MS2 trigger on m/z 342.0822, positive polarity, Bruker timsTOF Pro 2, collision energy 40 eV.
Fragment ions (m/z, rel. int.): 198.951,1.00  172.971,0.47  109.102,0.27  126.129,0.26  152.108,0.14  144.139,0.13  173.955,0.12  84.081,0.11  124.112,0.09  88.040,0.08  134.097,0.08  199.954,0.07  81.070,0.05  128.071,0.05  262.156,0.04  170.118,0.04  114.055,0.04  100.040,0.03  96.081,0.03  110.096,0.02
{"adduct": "[M+H]+", "neutral_mass": "341.0739", "precursor_ion": "C14H21BrN3O2+", "fragments": "198.951 C6H4BrN2O+, 172.971 C5H6BrN2+, 152.108 C9H14NO+, 126.129 C8H16N+, 109.102 C8H13+", "formula": "C14H20BrN3O2", "rdbe": "6", "groups": "alcohol, urea, pyridine, aryl bromide", "name": "N-(3-bromopyridin-4-yl)-5-hydroxy-3,3-dimethylazepane-1-carboxamide", "smiles": "CC1(C)CC(O)CCN(C(=O)Nc2ccncc2Br)C1"}
